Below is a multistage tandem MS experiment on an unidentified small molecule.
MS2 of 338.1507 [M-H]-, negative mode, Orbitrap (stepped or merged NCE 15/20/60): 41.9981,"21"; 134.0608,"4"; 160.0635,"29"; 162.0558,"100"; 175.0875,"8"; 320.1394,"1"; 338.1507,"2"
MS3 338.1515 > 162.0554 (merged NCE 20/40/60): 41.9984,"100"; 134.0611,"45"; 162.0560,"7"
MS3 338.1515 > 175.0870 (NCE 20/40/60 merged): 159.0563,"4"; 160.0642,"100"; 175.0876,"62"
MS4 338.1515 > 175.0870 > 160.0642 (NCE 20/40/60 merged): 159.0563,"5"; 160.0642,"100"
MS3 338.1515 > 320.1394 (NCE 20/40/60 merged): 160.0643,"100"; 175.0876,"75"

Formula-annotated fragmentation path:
C19H20N3O3- -(C10H12N2O)-> C9H8NO2-
C19H20N3O3- -(C9H9NO2)-> C10H11N2O- -(CH3)-> C9H8N2O-
C19H20N3O3- -(H2O)-> C19H18N3O2-
- State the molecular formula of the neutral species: C19H21N3O3
- In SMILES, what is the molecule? CN1C(=O)CCc2cc(NC(=O)NCC(O)c3ccccc3)ccc21
